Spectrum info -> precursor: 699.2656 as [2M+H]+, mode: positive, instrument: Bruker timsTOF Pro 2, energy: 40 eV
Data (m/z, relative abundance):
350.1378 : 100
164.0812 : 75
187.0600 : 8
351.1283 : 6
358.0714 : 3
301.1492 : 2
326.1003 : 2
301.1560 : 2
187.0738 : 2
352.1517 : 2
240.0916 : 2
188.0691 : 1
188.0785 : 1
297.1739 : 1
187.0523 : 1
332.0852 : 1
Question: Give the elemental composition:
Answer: C17H15N7O2
Question: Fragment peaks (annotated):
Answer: 187.0600 C9H7N4O+, 164.0812 C8H10N3O+
Question: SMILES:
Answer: Cc1cnn(Cc2cc(C(=O)Nc3cccc(-c4nnc[nH]4)c3)no2)c1
